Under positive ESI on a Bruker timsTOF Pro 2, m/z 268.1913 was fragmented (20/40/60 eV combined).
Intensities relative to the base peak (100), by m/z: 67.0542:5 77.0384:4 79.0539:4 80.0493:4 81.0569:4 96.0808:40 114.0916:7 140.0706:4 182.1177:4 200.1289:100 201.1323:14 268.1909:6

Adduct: [M+H]+
Neutral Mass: 267.1834
Fragments: 200.1289 C10H18NO3+; 114.0916 C6H12NO+; 96.0808 C6H10N+
Formula: C15H25NO3
Groups: amide, alcohol
Smiles: CCC(OC1CCCC1)C(=O)N1CC(O)(C2CC2)C1
